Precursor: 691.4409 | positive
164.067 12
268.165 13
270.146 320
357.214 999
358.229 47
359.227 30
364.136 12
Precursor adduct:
[2M+Na]+
Give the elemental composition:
C19H30N2O3
Exercise: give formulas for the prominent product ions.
357.214 C19H30N2NaO3+; 270.146 C15H21NNaO2+
Identify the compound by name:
2-{1-[2-(2,5-dimethylphenoxy)ethyl]-3-hydroxypiperidin-3-yl}-N,N-dimethylacetamide
Which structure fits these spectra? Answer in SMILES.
Cc1ccc(C)c(OCCN2CCCC(O)(CC(=O)N(C)C)C2)c1
MS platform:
Bruker timsTOF Pro 2
Energy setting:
60 eV
CCS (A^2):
254.7
